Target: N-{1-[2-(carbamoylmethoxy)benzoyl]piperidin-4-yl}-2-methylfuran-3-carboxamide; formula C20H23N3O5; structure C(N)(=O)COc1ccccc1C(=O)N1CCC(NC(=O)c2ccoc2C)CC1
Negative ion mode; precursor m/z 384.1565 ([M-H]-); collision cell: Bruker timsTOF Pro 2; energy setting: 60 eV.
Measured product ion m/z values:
m/z 81.0349 : 86 <C5H5O->, 82.0287 : 6 <C4H4NO->, 83.0136 : 5, 93.0345 : 23 <C6H5O->, 117.0467 : 35 <C7H5N2->, 118.0294 : 39 <C7H4NO->, 120.0221 : 4, 123.0332 : 11 <C6H5NO2->, 124.0405 : 100 <C6H6NO2->, 125.0711 : 5 <C6H9N2O->, 133.0280 : 26, 135.0579 : 8 <C7H7N2O->, 136.0395 : 23 <C7H6NO2->, 160.0778 : 4 <C10H10NO->, 178.0850 : 7, 179.1198 : 17 <C10H15N2O->, 202.0885 : 19 <C12H12NO2->, 203.0884 : 12, 207.1131 : 83, 219.1128 : 29
CCS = 192.2
